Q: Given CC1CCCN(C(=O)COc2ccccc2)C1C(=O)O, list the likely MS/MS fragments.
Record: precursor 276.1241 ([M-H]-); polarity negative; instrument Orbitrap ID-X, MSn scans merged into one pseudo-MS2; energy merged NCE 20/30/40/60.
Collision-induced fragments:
# +++, > 30 %
93.0344 [C6H5O-]
# ++, 5–30 %
65.0396 [C5H5-] 133.0294 [C8H5O2-] 142.0872 [C7H12NO2-] 276.1243 [C15H18NO4-]
# +, ≤ 5 %
41.0031 [C2HO-]
